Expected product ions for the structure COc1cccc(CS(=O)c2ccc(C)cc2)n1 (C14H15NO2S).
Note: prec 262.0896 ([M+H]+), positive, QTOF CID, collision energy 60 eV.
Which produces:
m/z, Relative intensity, Ion
80.050, 1.00, C5H6N+
81.034, 0.09, 
91.042, 0.88, C6H5N+
93.058, 0.03, C6H7N+
108.045, 0.35, C6H6NO+
122.061, 0.03, C7H8NO+
123.068, 0.46, C7H9NO+
